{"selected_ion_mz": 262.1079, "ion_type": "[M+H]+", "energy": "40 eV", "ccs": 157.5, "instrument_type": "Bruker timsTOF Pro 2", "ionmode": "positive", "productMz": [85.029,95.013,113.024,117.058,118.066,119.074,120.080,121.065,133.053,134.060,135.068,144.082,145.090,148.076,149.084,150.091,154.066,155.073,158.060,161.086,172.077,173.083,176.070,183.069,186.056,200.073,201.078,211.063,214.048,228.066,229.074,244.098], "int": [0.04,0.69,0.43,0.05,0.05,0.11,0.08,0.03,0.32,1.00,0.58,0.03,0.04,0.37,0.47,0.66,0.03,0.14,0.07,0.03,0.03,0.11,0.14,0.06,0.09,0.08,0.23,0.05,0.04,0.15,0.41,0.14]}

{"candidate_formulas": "C14H15NO4 (+2.0 ppm), C11H16FNO5 (-2.4 ppm), C8H17F2NO6 (-6.8 ppm), C15H16FNS (+7.2 ppm), C7H12FN7O3 (+7.9 ppm); 17 CHNOPSFCl formulas within 10 ppm", "formula": "C14H15NO4", "smiles": "c1cc(OC)cc2c1N(C(=O)C1(C(=O)O)CC1)CC2", "name": "1-(5-methoxy-2,3-dihydro-1H-indole-1-carbonyl)cyclopropane-1-carboxylic acid"}
